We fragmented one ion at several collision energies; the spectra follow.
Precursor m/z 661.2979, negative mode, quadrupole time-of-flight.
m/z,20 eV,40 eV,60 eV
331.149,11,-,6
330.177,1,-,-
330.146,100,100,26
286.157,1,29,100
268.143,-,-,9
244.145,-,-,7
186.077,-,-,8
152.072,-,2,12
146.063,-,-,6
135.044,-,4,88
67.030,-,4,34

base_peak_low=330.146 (C17H20N3O4-); base_peak_high=286.157 (C16H20N3O2-)
Which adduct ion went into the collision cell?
[2M-H]-
Give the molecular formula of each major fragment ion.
330.146 C17H20N3O4-, 286.157 C16H20N3O2-, 152.072 C8H10NO2-, 135.044 C8H7O2-, 67.030 C3H3N2-
Q: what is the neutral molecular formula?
C17H21N3O4
Can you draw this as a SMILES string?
Cc1oc(C)c(C(=O)N2CCC(n3cc(C(=O)O)cn3)CC2)c1C
Best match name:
1-[1-(2,4,5-trimethylfuran-3-carbonyl)piperidin-4-yl]-1H-pyrazole-4-carboxylic acid
